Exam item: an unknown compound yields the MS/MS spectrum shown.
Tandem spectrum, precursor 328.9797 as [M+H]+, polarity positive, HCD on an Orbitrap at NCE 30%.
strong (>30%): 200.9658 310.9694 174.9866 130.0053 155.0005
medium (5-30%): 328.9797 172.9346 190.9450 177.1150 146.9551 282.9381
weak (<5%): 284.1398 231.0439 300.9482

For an [M+H]+ ion, the uncharged species has mass 328.9797 - 1.0073 = 327.9724 Da.
Allowing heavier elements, C11H10BrClN4O fits at -0.7 ppm (RDBE 8).
Interpretation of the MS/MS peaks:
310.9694 C11H9BrClN4+, loss of water (H2O)
282.9381 C9H5BrClN4+, loss of C2H6O
200.9658 C6H6BrN2O+, loss of C5H5ClN2
174.9866 C5H8BrN2+, loss of C6H3ClN2O
172.9346 C4H2BrN2O+, loss of C7H9ClN2
155.0005 C6H4ClN2O+, loss of C5H7BrN2
146.9551 C3H4BrN2+, loss of C8H7ClN2O
Pretty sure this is c1(C(=O)Nc2ccc(Cl)cn2)c(Br)cnn1CC - formula checks out as C11H10BrClN4O.
